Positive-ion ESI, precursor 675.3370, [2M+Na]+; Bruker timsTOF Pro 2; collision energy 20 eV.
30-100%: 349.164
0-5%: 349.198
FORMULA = C18H22N4O2
FRAGMENTS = 349.164 C18H22N4NaO2+
